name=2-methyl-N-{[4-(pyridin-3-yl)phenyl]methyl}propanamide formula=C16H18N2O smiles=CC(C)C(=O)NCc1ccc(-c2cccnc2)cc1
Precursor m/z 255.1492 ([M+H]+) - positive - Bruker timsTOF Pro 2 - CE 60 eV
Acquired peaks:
m/z (Th)	norm. int. (%)
78.0341	8
90.0466	6
91.0545	14
115.0544	10
127.0544	8
128.0622	8
129.0673	7
141.0701	22
154.0656	39
156.0808	26
166.0658	5
167.0734	60
168.0811	100
169.0886	74
182.0967	10
183.0923	61
CCS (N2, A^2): 171.9
